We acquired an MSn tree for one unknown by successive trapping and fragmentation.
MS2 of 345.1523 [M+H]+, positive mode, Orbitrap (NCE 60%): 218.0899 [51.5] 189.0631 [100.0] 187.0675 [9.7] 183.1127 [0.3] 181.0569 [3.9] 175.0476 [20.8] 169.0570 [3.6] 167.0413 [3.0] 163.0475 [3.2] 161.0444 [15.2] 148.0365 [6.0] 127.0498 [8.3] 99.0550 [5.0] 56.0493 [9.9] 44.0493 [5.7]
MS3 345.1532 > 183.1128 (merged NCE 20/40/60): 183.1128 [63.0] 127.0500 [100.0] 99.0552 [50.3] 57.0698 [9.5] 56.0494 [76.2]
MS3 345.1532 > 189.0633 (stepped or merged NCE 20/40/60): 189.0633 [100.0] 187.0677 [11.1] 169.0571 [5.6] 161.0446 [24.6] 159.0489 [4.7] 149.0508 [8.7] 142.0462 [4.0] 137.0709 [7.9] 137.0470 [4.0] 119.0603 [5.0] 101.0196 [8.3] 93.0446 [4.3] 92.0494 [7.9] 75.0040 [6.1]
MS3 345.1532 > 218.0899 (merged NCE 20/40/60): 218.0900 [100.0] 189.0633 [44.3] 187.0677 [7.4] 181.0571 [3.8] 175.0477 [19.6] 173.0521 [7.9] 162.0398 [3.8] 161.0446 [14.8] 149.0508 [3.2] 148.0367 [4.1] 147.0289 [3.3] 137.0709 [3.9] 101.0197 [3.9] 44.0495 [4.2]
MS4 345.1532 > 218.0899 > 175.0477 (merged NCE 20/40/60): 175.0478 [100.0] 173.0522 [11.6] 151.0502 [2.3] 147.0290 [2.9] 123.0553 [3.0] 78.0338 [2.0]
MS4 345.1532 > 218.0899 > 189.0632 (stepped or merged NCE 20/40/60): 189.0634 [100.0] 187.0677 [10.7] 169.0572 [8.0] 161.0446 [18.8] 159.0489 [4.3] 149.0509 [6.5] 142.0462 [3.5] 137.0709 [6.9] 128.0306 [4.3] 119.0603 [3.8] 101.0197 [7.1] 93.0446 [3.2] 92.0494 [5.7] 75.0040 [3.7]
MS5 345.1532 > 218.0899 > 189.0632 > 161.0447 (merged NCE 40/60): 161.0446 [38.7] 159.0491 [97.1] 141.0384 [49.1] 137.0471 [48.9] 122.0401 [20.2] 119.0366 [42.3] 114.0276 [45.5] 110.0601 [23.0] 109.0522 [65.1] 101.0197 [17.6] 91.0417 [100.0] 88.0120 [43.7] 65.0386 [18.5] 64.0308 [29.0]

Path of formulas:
C15H20F3N4O2+ -(C6H5F3N2)-> C9H15N2O2+
C15H20F3N4O2+ -(C7H12N2O2)-> C8H8F3N2+
C15H20F3N4O2+ -(C6H9NO2)-> C9H11F3N3+ -(C2H5N)-> C7H6F3N2+
C15H20F3N4O2+ -(C6H9NO2)-> C9H11F3N3+ -(CH3N)-> C8H8F3N2+ -(CH2N)-> C7H6F3N+
{"formula": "C15H19F3N4O2", "smiles": "CC(C)CNC(=O)N1CCN(c2ccnc(C(F)(F)F)c2)C(=O)C1"}
